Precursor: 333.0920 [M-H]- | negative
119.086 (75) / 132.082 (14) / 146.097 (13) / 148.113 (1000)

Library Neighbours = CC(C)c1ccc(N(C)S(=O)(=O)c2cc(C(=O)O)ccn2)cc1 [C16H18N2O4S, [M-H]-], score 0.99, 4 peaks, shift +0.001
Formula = C16H18N2O4S
Fragments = 148.113 C10H14N-; 119.086 C9H11-
Smiles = CC(C)c1cccc(N(C)S(=O)(=O)c2cc(C(=O)O)ccn2)c1
Instrument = Bruker timsTOF Pro 2
Collision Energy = 60 eV
Ccs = 177.7
